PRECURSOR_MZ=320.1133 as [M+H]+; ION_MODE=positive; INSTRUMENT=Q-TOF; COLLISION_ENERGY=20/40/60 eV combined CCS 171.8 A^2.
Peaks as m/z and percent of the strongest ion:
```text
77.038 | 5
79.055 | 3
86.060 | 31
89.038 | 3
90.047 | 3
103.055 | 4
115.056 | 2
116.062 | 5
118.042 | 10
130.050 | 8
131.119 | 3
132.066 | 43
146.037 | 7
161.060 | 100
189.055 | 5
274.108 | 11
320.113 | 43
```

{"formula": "C16H17NO6", "precursor_ion": "C16H18NO6+", "fragments": "274.108 C15H16NO4+, 161.060 C10H9O2+, 132.066 C5H10NO3+, 118.042 C8H6O+, 86.060 C4H8NO+", "smiles": "COc1ccc2c(CC(=O)N3CCOC(C(=O)O)C3)coc2c1"}
